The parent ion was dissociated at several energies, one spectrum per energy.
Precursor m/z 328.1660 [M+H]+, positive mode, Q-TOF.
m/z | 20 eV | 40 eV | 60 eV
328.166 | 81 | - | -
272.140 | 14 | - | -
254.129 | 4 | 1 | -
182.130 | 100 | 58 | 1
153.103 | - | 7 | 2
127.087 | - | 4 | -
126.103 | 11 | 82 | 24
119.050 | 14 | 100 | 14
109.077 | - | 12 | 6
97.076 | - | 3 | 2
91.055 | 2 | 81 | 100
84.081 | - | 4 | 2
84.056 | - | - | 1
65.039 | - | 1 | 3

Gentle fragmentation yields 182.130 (C9H16N3O+) as the main ion, while stronger fragmentation makes 91.055 (C7H7+) the main ion.
{"fragments": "272.140 C15H18N3O2+, 182.130 C9H16N3O+, 126.103 C6H12N3+, 119.050 C8H7O+, 109.077 C6H9N2+, 91.055 C7H7+", "formula": "C18H21N3O3", "smiles": "CCc1nc(C2CCCN(C(=O)C3COc4ccccc43)C2)no1"}
